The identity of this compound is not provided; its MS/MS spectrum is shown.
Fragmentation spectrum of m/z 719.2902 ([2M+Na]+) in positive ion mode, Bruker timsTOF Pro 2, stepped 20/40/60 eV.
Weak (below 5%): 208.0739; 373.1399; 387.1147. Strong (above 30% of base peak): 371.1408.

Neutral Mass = 348.1508
Precursor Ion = C36H48N4NaO6S2+
Formula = C18H24N2O3S
Rdbe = 8
Groups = sulfonamide, benzene ring
Name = N-[2-(naphthalen-1-yloxy)ethyl]azepane-1-sulfonamide
Smiles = O=S(=O)(NCCOc1cccc2ccccc12)N1CCCCCC1
